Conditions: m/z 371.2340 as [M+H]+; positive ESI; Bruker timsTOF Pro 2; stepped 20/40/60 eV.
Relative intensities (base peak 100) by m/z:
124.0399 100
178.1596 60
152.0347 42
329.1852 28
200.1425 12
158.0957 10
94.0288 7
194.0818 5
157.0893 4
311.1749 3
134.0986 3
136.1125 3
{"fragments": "329.1852 C19H25N2O3+; 200.1425 C14H18N+; 194.0818 C10H12NO3+; 178.1596 C12H20N+; 158.0957 C11H12N+; 152.0347 C7H6NO3+; 124.0399 C6H6NO2+; 94.0288 C5H4NO+", "formula": "C22H30N2O3", "rdbe": "9", "groups": "amide, benzene ring, pyridine", "smiles": "CC(C)Oc1ncccc1OCC(=O)Nc1c(C(C)C)cccc1C(C)C"}
